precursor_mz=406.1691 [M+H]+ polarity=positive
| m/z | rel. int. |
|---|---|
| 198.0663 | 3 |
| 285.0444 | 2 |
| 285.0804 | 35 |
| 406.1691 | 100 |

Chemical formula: C22H23N5OS
Exercise: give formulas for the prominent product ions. 285.0804 C14H13N4OS+
Top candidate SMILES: CCn1c(SCC(=O)NCCc2ccccc2)nnc1-c1c[nH]c2ccccc12
MS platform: Orbitrap ID-X
Energy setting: 20% (normalized)
